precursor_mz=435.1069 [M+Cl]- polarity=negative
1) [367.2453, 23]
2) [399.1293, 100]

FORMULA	C18H24O10
CLASS	Glycerolipids
SMILES	O=C(C=Cc1ccc(O)cc1)OCC(O)COC1OC(CO)C(O)C(O)C1O
NAME	Regaloside A
MAIN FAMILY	Liliaceae
INSTRUMENT	Orbitrap ID-X
COLLISION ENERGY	NCE 20
